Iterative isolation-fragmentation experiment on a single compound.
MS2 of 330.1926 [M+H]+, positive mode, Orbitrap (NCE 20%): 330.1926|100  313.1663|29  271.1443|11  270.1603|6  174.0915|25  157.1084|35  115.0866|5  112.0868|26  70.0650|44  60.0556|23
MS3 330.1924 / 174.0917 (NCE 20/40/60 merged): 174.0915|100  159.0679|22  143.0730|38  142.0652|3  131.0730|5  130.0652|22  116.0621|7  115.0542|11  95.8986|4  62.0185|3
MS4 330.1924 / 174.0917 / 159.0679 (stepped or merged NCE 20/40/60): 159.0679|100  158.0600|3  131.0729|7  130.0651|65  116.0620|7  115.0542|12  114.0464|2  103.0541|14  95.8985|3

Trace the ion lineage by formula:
C17H24N5O2+, minus C6H12N4O gives C11H12NO+, minus CH3 gives C10H9NO+
FORMULA	C17H23N5O2
SMILES	COc1cc(NC(=O)C(N)CCCN=C(N)N)cc2ccccc12
NAME	H-Arg-4MbetaNA
